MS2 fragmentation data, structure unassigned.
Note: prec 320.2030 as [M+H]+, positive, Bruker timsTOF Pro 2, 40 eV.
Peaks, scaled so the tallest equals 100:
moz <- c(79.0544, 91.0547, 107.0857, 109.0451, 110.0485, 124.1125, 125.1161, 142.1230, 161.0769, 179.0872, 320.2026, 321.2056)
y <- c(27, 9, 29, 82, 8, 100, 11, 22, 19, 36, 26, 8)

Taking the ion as [M+H]+, the neutral mass is 320.2030 - 1.0073 = 319.1957 Da.
Searched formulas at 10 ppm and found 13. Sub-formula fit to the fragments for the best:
C19H26FNO2 +3.0 ppm, 92%
C12H23F2N7O +7.9 ppm, 77%
C14H24F3N5 -8.3 ppm, 70%
Fragments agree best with C19H26FNO2, which has 7 rings plus double bonds and a +3.0 ppm error.
Diagnostic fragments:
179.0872 C11H12FO+, loss of C8H15NO
161.0769 C11H10F+, loss of C8H17NO2
142.1230 C8H16NO+, loss of C11H11FO
124.1125 C8H14N+, loss of C11H13FO2
109.0451 C7H6F+, loss of C12H21NO2; fluorobenzyl
107.0857 C8H11+, loss of C11H16FNO2
79.0544 C6H7+, loss of C13H20FNO2
For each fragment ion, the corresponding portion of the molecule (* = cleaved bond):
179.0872 *C(=O)CC(C)Cc1cccc(F)c1
142.1230 *N1CC2CCC1C(CO)C2
124.1125 *CC1CC2CCC1N(*)C2
109.0451 *Cc1cccc(F)c1
Conclusion: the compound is c1(F)cccc(CC(C)CC(=O)N2CC3CCC2C(CO)C3)c1, formula C19H26FNO2.
